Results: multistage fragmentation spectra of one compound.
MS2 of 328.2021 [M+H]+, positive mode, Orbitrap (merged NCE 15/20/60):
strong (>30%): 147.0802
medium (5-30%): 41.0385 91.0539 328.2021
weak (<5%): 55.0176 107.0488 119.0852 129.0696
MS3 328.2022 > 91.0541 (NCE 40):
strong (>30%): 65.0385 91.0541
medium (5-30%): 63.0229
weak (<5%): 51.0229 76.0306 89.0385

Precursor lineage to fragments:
C19H26N3O2+ -(C12H19N3O2)-> C7H7+
Formula: C19H25N3O2
Smiles: OC1CC(Cn2cccn2)CC1NCc1ccc(OC2CC2)cc1
